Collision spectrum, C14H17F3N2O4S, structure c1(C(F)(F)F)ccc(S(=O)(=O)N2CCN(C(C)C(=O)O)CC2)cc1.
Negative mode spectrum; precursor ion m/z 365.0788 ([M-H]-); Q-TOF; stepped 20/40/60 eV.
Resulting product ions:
ms2:
  145.0268: 30  # C7H4F3-
  160.0383: 5
  161.0215: 9
  208.9890: 21  # C7H4F3O2S-
  257.1257: 6
  321.0892: 100  # C13H16F3N2O2S-
  365.0788: 82  # C14H16F3N2O4S-
